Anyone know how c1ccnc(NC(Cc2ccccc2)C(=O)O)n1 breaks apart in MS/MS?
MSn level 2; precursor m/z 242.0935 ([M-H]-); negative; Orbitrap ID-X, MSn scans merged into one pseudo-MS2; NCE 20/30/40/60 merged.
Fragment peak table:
s (above 30% of base peak)	91.054 [C7H7-] / 94.041 [C4H4N3-] / 147.044 [C9H7O2-] / 242.092 [C13H12N3O2-]
m (5-30%)	41.014 / 103.055 [C8H7-]
w (below 5%)	198.103 [C12H12N3-]
